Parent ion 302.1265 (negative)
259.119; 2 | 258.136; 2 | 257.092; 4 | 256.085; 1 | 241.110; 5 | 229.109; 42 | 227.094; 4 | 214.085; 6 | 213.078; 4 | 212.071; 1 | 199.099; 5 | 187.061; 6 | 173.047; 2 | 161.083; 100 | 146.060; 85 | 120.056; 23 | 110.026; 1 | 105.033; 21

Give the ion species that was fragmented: [M-H]-. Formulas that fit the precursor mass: C14H17N5O3 (+2.1 ppm), C13H22ClN3O3 (-3.9 ppm), C9H18ClN9O (+4.9 ppm); 29 CHNOPSFCl formulas within 10 ppm. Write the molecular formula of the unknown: C14H17N5O3. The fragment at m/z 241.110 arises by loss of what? CH3NO2. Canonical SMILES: Cc1nn(C)c2ncc(NC(=O)NC3(C)CCOC3=O)cc12. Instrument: Bruker timsTOF Pro 2. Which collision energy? 40 eV. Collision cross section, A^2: 180.7.
